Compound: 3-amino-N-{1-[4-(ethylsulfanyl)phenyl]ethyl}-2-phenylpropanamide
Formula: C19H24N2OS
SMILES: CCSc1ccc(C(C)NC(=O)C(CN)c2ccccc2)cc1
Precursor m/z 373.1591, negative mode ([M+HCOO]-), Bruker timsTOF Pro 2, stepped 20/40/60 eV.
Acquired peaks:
mz[103.056]=14 = C8H7-
mz[150.038]=31 = C8H8NS-
mz[269.087]=6 = C16H15NOS-
mz[298.128]=47 = C18H20NOS-
mz[327.155]=100 = C19H23N2OS-
CCS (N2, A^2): 195.3
